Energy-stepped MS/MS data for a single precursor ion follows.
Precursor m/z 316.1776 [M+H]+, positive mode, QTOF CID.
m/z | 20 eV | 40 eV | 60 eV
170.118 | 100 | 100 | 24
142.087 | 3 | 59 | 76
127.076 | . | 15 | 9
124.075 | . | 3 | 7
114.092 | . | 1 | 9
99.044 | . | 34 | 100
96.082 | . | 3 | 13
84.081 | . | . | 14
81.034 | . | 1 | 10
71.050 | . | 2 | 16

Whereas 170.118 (C9H16NO2+) is the most intense fragment under gentle conditions, 99.044 (C5H7O2+) prevails under harsh ones.
fragments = 170.118 C9H16NO2+; 142.087 C7H12NO2+; 127.076 C7H11O2+; 99.044 C5H7O2+; 96.082 C6H10N+; 84.081 C5H10N+; 81.034 C5H5O+; 71.050 C4H7O+
formula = C16H21N5O2
smiles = CCOC(=O)C1CCCN(Cc2nnnn2-c2ccccc2)C1
name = ethyl 1-[(1-phenyl-1H-1,2,3,4-tetrazol-5-yl)methyl]piperidine-3-carboxylate
